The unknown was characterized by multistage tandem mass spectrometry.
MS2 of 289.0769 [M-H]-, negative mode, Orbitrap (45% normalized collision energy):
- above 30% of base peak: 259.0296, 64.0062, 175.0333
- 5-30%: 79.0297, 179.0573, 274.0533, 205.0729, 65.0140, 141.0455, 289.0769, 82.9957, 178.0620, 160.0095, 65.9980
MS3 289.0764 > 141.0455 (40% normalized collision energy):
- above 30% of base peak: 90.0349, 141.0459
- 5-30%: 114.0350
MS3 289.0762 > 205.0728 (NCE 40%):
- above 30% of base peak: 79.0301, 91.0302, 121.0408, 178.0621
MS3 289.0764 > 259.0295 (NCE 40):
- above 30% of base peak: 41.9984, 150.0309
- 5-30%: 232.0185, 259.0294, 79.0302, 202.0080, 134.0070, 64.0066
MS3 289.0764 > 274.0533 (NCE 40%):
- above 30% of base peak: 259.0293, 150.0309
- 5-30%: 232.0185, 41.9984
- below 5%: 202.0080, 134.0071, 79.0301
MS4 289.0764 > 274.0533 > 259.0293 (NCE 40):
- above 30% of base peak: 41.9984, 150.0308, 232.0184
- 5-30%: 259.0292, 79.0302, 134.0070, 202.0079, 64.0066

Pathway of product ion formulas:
C13H13N4O2S- -(C4H4S)-> C9H9N4O2-
C13H13N4O2S- -(C2H6)-> C11H7N4O2S-
C13H13N4O2S- -(CH3)-> C12H10N4O2S- -(CH3)-> C11H7N4O2S-
Formula: C13H14N4O2S
Smiles: CC(Nc1c(C#N)c(=O)n(C)c(=O)n1C)c1ccsc1
